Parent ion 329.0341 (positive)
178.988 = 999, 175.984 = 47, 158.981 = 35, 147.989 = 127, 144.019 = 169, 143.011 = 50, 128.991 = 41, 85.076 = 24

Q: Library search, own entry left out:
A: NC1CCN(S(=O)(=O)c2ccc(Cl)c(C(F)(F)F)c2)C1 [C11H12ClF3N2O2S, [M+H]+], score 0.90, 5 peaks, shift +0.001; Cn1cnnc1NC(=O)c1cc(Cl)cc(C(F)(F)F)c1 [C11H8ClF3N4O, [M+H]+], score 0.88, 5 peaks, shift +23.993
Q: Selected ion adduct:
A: [M+H]+
Q: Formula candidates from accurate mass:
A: C11H12ClF3N2O2S (+2.5 ppm), C15H9FN4S2 (+4.7 ppm), C12H10F5O3P (-5.9 ppm), C9H16Cl2F2O6 (-7.2 ppm), C10H18ClN2O2PS2 (+9.9 ppm); 112 CHNOPSFCl formulas within 10 ppm
Q: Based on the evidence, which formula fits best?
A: C11H12ClF3N2O2S
Q: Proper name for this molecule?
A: 1-[4-chloro-2-(trifluoromethyl)benzenesulfonyl]pyrrolidin-3-amine
Q: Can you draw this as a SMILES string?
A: NC1CCN(S(=O)(=O)c2ccc(Cl)cc2C(F)(F)F)C1
Q: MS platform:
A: Bruker timsTOF Pro 2
Q: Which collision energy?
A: 60 eV
Q: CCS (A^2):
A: 166.2
